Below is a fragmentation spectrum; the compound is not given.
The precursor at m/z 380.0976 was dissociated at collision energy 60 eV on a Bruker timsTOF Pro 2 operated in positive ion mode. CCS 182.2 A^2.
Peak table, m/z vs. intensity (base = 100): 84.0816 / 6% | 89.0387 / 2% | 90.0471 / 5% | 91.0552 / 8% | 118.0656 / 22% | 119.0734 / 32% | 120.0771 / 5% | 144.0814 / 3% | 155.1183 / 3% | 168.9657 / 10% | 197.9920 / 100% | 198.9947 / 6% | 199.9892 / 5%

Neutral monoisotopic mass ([M+H]+): 380.0976 - 1.0073 = 379.0903 Da
Elemental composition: C17H22BrN3O2, +2.1 ppm, RDBE 8.
Main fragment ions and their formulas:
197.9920 C8H9BrN+, loss of C9H14N2O2
168.9657 C7H6Br+, loss of C10H17N3O2
119.0734 C8H9N+, loss of C9H14BrN2O2
118.0656 C8H8N+, loss of C9H15BrN2O2
91.0552 C7H7+, loss of C10H16BrN3O2
For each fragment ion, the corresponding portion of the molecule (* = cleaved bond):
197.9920 *CN(*)c1ccc(Br)c(C)c1
168.9657 *c1ccc(Br)c(C)c1
91.0552 *c1ccc(*)c(C)c1
ID: Cc1cc(N2CC(C(=O)N3CCC(CN)C3)CC2=O)ccc1Br  FORMULA: C17H22BrN3O2
